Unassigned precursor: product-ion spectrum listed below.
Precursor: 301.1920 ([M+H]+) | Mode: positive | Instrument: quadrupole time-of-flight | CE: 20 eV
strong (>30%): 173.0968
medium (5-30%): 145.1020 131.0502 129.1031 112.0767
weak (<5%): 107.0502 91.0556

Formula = C18H24N2O2
Smiles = O=C(NCCNC1CC2(CCC2)Oc2ccccc21)C1CC1
